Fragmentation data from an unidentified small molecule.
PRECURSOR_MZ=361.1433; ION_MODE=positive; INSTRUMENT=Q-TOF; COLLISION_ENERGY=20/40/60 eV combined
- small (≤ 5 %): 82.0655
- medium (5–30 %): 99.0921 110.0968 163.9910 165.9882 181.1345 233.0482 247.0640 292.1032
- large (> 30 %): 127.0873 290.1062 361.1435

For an [M+H]+ ion, the uncharged species has mass 361.1433 - 1.0073 = 360.1360 Da.
94 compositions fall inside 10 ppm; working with C18H21ClN4O2 (+2.0 ppm; RDBE 10).
Top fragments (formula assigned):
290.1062 C15H17ClN3O+, loss of C3H5NO
181.1345 C10H17N2O+, loss of C8H5ClN2O
163.9910 C8H3ClNO+, loss of C10H19N3O
127.0873 C6H11N2O+, loss of C12H11ClN2O
110.0968 C7H12N+, loss of C11H10ClN3O2
Likely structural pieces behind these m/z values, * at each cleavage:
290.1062 *CC(*)N1CCC(NC(=O)c2cc(C#N)ccc2Cl)CC1
181.1345 *C1CCN(C2CCN(C)C2=O)CC1
163.9910 *C(=O)c1cc(C#N)ccc1Cl
The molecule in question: 2-chloro-5-cyano-N-[1-(1-methyl-2-oxopyrrolidin-3-yl)piperidin-4-yl]benzamide (C18H21ClN4O2), SMILES CN1CCC(N2CCC(NC(=O)c3cc(C#N)ccc3Cl)CC2)C1=O.
